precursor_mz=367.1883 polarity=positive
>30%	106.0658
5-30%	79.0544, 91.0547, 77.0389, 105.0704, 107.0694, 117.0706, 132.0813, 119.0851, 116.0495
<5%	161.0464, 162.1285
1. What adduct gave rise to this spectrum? [M+H]+
2. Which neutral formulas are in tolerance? C13H27ClF4N4O (+0.2 ppm), C19H22N6O2 (+1.6 ppm), C24H27FS (-2.0 ppm); 60 CHNOPSFCl formulas within 10 ppm
3. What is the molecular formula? C19H22N6O2
4. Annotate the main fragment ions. 106.0658 C7H8N+, 91.0547 C7H7+, 79.0544 C6H7+
5. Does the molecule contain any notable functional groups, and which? amide, benzene ring, pyrimidine
6. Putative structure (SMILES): C(=O)(NCc1cccc(NC(=O)C(C)CC)c1)c1nc2nccc(C)n2n1
7. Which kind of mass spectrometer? Bruker timsTOF Pro 2
8. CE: 60 eV
9. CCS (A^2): 187.3
